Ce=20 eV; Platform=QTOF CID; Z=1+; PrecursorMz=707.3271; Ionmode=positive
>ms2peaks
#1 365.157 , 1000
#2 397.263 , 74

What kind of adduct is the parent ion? [2M+Na]+
Write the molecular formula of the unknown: C18H22N4O3
